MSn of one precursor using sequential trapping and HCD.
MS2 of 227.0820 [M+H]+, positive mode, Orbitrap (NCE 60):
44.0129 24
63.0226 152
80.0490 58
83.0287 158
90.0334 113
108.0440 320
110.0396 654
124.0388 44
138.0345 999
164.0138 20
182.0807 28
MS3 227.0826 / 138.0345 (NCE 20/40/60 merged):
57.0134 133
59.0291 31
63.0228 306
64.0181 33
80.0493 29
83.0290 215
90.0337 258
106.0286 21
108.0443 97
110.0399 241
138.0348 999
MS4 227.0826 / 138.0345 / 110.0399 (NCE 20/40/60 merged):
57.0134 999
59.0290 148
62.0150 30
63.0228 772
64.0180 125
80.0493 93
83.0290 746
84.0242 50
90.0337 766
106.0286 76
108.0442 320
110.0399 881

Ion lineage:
C10H12FN2O3+, minus C3H7NO2 gives C7H5FNO+, minus CO gives C6H5FN+
formula	C10H11FN2O3
smiles	CCNC(=O)Nc1cccc(F)c1C(=O)O
